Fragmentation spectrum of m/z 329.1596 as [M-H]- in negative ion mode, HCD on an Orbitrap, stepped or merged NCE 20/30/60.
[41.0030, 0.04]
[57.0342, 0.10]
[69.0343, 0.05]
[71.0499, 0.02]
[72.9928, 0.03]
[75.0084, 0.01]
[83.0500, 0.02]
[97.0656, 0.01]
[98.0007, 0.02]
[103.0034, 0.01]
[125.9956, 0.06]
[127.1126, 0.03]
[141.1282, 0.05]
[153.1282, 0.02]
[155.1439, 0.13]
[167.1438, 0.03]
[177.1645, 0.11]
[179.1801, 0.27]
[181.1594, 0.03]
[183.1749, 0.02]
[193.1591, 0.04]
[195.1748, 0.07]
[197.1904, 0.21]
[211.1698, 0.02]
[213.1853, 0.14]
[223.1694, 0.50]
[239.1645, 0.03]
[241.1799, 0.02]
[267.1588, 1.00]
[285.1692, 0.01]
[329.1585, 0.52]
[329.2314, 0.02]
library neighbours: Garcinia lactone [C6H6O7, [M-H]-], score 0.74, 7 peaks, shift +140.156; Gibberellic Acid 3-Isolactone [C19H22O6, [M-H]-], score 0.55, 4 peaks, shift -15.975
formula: C16H26O7
fragments: 267.1588 C15H23O4-; 223.1694 C14H23O2-; 213.1853 C13H25O2-; 197.1904 C13H25O-; 155.1439 C10H19O-
smiles: O=C1OC(C(=O)O)C(O)(C(=O)O)C1CCCCCCCCCC
name: 4-decyl-3-hydroxy-5-oxooxolane-2,3-dicarboxylic acid
